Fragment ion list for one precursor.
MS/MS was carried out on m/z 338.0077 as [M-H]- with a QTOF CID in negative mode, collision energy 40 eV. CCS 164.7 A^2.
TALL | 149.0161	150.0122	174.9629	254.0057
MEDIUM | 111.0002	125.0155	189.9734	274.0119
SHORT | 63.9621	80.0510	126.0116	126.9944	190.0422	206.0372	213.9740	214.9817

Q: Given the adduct [M-H]-, what is the neutral mass? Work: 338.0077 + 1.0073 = 339.0150 Da.
112 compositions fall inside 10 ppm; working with C12H12ClF2NO4S (+1.8 ppm; RDBE 6).
Interpretation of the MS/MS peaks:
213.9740 C8H5ClNO2S-, loss of C4H6F2O2
189.9734 C6H5ClNO2S-, loss of C6H6F2O2
174.9629 C6H4ClO2S-, loss of C6H7F2NO2
111.0002 C6H4Cl-, loss of C6H7F2NO4S
Fragment-to-structure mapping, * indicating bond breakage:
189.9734 *NS(=O)(=O)c1cc(Cl)ccc1*
174.9629 *c1ccc(Cl)cc1S(*)(=O)=O
111.0002 *c1ccc(Cl)cc1*
Record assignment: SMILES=CC1(NS(=O)(=O)c2cc(Cl)ccc2C(=O)O)CC(F)(F)C1; formula=C12H12ClF2NO4S
